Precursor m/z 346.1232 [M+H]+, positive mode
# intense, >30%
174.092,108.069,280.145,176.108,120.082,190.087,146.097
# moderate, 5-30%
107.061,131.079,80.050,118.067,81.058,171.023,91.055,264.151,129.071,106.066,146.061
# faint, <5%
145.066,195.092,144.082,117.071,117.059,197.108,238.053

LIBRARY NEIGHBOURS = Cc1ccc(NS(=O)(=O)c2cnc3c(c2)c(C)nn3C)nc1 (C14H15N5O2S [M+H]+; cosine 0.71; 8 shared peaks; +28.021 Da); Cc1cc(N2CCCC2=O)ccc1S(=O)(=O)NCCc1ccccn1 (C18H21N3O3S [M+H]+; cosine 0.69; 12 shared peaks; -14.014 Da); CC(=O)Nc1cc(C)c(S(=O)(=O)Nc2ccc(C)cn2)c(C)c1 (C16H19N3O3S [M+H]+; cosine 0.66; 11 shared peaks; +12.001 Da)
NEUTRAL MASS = 345.1147
FORMULA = C17H19N3O3S
GROUPS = lactam; sulfonamide; benzene ring; pyridine
SMILES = Cc1ccc(NS(=O)(=O)c2ccc(N3CCCC3=O)cc2C)nc1
INSTRUMENT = Bruker timsTOF Pro 2
COLLISION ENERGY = 40 eV
